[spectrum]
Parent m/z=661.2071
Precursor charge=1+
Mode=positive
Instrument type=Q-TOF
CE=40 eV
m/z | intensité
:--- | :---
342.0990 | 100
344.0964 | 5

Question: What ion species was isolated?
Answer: [2M+Na]+
Question: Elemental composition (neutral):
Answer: C16H18ClN3O2
Question: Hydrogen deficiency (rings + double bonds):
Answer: 9
